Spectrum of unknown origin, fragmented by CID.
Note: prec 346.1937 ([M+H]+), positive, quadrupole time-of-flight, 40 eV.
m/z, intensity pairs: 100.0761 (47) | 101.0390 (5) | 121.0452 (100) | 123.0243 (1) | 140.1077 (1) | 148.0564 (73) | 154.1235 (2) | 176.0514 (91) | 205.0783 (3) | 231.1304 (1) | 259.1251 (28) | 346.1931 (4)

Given [M+H]+, one obtains M = 346.1937 - 1.0073 = 345.1864 Da.
The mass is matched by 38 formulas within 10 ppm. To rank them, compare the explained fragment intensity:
C19H24FN3O2 +3.4 ppm, 100%
C12H21F2N9O +7.9 ppm, 73%
C14H25ClFN7 +5.9 ppm, 62%
C14H22F3N7 -7.1 ppm, 51%
Fragment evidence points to C19H24FN3O2; deviation +3.4 ppm, 9 rings plus double bonds.
Taking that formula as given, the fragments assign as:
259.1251 C15H16FN2O+, loss of morpholine (C4H9NO)
176.0514 C10H7FNO+, loss of C9H18N2O
148.0564 C9H7FN+, loss of C10H18N2O2
100.0761 C5H10NO+, loss of C14H15FN2O; methylene-morpholinium
Structure: Fc1cccc(-c2nc(CN3CCC(CN4CCOCC4)C3)co2)c1 (C19H24FN3O2).
